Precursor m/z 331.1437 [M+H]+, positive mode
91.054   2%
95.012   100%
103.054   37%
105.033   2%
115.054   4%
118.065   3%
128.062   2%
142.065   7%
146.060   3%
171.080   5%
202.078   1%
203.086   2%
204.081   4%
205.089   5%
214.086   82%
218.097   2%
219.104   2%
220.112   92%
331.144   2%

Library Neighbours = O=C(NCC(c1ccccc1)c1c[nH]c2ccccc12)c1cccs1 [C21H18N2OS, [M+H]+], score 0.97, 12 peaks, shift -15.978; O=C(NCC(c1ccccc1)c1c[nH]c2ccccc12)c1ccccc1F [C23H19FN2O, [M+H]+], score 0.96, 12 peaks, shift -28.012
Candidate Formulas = C21H18N2O2 (-1.2 ppm), C14H18N8S (-3.3 ppm), C14H15FN8O (+3.4 ppm); 31 CHNOPSFCl formulas within 5 ppm
Formula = C21H18N2O2
Fragments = 220.112 C16H14N+; 214.086 C13H12NO2+; 142.065 C10H8N+; 103.054 C8H7+; 95.012 C5H3O2+
Smiles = O=C(NCC(c1ccccc1)c1c[nH]c2ccccc12)c1ccco1
Instrument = Orbitrap ID-X
Collision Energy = stepped or merged NCE 15/20/60
